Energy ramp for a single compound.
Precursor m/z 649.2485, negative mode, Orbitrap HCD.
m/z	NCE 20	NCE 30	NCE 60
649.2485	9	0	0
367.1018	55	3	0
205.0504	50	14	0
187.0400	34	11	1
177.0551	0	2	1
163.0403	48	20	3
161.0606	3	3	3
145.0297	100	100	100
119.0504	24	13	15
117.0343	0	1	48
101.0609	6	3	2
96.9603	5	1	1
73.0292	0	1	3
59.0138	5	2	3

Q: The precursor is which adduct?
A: [M-H]-
Q: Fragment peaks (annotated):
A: 367.1018 C17H19O9-, 205.0504 C11H9O4-, 187.0400 C11H7O3-, 163.0403 C9H7O3-, 145.0297 C9H5O2-, 119.0504 C8H7O-, 117.0343 C8H5O-
Q: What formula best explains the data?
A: C32H42O14
Q: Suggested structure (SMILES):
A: CC(=O)OCC1(O)CCC2C(COC3OC(CO)C(O)C(O)C3OC(=O)C=Cc3ccc(O)cc3)=COC(OC(=O)CC(C)C)C21
